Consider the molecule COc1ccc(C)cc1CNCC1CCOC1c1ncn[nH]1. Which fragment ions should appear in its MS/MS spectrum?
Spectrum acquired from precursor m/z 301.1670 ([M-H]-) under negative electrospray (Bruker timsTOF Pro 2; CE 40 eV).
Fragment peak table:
82.0425   8
96.0218   27
105.0354   8
106.0436   26
107.0503   100
108.0568   73
120.0570   6
124.0321   11
136.0767   42
148.0757   6
301.1644   45
